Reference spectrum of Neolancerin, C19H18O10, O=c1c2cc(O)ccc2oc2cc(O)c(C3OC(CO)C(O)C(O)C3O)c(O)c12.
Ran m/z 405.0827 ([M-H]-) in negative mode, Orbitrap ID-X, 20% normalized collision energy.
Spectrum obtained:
285.0395 ... 60 / 315.0499 ... 15 / 405.0819 ... 100
